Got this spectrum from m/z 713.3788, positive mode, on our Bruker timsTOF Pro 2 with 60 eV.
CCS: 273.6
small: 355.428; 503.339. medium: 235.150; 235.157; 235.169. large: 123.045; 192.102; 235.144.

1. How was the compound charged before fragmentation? [2M+H]+
2. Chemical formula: C19H24N4O3
3. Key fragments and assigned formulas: 235.157 C12H19N4O+, 123.045 C7H7O2+
4. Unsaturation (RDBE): 10
5. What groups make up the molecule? amide, tertiary amine, benzene ring, pyrrolidine
6. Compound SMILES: Cc1noc(COC2CN(C(=O)C3CCCN3Cc3ccccc3)C2)n1
